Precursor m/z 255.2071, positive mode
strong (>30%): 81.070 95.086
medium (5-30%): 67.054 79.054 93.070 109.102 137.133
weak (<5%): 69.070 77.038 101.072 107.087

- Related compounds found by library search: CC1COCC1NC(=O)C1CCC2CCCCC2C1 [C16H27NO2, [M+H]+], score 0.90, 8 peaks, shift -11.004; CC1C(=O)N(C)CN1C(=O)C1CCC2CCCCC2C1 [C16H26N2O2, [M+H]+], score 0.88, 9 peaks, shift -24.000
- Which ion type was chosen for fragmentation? [M+H]+
- Candidate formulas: C14H26N2O2 (+1.6 ppm), C7H23FN8O (+7.6 ppm)
- Which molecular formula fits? C14H26N2O2
- Assign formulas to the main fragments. 137.133 C10H17+; 95.086 C7H11+; 81.070 C6H9+
- Give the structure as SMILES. OCC1(NC(=O)NC2CC2)CC(C)CC(C)(C)C1
- Compound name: 3-cyclopropyl-1-[1-(hydroxymethyl)-3,3,5-trimethylcyclohexyl]urea
- Which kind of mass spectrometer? Bruker timsTOF Pro 2
- CE: 40 eV
- CCS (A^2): 158.7
